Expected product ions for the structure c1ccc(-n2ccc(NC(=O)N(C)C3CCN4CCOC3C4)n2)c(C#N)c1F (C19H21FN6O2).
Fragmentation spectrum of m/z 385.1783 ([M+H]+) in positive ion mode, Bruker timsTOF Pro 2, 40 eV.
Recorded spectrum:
385.1766:8 229.0526:100 203.0735:40 157.1346:56 129.1029:10 126.0923:88 100.0764:5 98.0606:5 96.0815:4 86.0602:8 85.0526:8 72.0448:8
